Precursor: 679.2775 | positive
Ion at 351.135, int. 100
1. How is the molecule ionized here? [2M+Na]+
2. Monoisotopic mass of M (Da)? 328.1448
3. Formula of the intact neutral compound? C16H17FN6O
4. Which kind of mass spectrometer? Bruker timsTOF Pro 2
5. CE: 40 eV
6. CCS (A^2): 264.8
